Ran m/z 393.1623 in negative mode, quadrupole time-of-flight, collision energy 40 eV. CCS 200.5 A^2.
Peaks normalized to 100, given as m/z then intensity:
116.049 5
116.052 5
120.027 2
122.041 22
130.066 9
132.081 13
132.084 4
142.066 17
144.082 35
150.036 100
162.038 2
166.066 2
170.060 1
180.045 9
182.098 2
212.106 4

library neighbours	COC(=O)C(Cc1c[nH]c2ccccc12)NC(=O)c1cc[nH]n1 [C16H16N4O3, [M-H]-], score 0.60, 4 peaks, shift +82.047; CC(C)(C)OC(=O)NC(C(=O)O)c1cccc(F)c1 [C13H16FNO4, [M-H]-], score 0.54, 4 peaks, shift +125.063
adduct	[M-H]-
neutral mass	394.1693
formula	C23H23FN2O3
fragments	150.036 C8H5FNO-; 144.082 C10H10N-; 122.041 C7H5FN-
groups	amide, alcohol, aniline nitrogen, benzene ring, furan, aryl fluoride
smiles	CC1Cc2ccccc2N1Cc1ccoc1C(=O)NCc1ccc(F)c(CO)c1
